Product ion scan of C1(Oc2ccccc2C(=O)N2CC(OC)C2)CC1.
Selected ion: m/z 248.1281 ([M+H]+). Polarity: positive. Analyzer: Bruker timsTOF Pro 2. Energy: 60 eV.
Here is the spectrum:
70.0653	23	C4H8N+
77.0388	39	C6H5+
79.0545	22	C6H7+
91.0550	80	C7H7+
92.0257	17	C6H4O+
93.0334	20	C6H5O+
115.0545	100	C9H7+
121.0292	20	C7H5O2+
Ion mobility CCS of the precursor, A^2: 153.2
